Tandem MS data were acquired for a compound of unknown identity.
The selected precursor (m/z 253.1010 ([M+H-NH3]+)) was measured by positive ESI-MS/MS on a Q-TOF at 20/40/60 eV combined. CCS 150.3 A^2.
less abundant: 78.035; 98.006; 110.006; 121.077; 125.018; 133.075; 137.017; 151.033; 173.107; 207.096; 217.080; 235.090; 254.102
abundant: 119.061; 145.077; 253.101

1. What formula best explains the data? C12H19N3O2S
2. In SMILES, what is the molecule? CC1CCCN(c2ncccc2S(N)(=O)=O)CC1
